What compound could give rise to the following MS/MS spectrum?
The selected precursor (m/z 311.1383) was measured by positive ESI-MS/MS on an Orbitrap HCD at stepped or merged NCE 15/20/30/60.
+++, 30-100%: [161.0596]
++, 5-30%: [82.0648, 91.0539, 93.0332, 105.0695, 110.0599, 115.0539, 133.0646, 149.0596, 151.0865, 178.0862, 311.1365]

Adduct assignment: [M+H]+. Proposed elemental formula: C18H18N2O3. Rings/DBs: 11. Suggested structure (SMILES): O=C(NCc1ccccc1)NCC(c1ccco1)c1ccco1. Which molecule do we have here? 1-benzyl-3-[2,2-bis(furan-2-yl)ethyl]urea.
